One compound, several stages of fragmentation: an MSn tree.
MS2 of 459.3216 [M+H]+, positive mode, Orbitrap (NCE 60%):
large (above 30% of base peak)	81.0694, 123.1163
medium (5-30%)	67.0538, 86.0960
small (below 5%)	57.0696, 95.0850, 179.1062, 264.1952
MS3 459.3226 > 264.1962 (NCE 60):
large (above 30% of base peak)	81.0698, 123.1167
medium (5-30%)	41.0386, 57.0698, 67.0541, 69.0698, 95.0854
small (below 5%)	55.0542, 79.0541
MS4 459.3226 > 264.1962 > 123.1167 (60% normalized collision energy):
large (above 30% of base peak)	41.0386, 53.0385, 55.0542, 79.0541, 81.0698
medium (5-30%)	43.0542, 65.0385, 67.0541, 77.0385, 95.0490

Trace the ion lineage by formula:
C27H43N2O4+ -(C11H17NO2)-> C16H26NO2+ -(C7H11NO2)-> C9H15+
1. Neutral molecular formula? C27H42N2O4
2. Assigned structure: CC12CCC(C(=O)NCCCCCNC(=O)C34CCC(C)(C(=O)C3)C4(C)C)(CC1=O)C2(C)C
